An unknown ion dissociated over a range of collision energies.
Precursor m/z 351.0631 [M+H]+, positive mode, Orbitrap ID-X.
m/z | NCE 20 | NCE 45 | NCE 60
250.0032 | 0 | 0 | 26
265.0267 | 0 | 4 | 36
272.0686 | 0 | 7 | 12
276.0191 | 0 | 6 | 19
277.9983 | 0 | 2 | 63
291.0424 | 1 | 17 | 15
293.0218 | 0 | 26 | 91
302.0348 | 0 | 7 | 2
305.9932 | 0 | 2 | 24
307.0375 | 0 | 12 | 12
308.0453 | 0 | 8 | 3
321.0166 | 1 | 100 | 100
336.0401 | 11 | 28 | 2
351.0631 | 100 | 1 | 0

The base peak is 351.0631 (C17H16ClO6+) when the collision energy is low and 321.0166 (C15H10ClO6+) when it is high.
1. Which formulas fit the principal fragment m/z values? 336.0401 C16H13ClO6+; 321.0166 C15H10ClO6+; 307.0375 C15H12ClO5+; 293.0218 C14H10ClO5+; 291.0424 C15H12ClO4+; 277.9983 C13H7ClO5+; 276.0191 C14H9ClO4+; 272.0686 C15H12O5+
2. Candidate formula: C17H15ClO6
3. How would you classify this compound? Benzofurans
4. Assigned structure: COC1=CC(=O)C=C(C)C12Oc1c(Cl)c(OC)cc(OC)c1C2=O
5. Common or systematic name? Dehydrogriseofulvin
6. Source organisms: Penicillium concentricum
